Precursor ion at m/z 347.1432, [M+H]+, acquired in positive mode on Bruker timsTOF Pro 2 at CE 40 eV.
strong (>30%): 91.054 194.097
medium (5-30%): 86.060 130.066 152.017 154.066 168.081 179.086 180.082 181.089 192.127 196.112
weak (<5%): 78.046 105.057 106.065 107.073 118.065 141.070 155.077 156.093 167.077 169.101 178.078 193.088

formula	C18H22N2O3S
smiles	O=S(=O)(Cc1ccccc1)Nc1cccc(CN2CCOCC2)c1
